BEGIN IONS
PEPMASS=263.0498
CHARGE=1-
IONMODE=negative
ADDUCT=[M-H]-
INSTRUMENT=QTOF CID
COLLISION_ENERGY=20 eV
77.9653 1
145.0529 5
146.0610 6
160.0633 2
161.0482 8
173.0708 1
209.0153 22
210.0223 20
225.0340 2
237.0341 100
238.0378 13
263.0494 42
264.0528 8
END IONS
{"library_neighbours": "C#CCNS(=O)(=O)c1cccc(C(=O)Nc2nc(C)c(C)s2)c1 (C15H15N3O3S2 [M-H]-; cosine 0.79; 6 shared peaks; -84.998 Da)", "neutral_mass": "264.0569", "candidate_formulas": "C12H12N2O3S (+0.8 ppm), C7H7F3N6O2 (-4.5 ppm), C11H17ClO3S (-6.1 ppm), C13H13O4P (+7.3 ppm); 39 CHNOPSFCl formulas within 10 ppm", "formula": "C12H12N2O3S", "smiles": "C#CCNS(=O)(=O)c1ccc2c(c1)CCC(=O)N2", "name": "2-oxo-N-(prop-2-yn-1-yl)-1,2,3,4-tetrahydroquinoline-6-sulfonamide"}
